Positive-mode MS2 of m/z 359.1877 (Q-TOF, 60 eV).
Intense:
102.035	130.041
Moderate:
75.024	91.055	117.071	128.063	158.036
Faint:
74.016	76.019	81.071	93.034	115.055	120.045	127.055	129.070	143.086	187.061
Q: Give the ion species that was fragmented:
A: [M+H]+
Q: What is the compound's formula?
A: C22H22N4O
Q: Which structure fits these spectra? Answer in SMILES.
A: O=C(c1nnc2ccccc2n1)N1CC2(CCCCC2)C1c1ccccc1
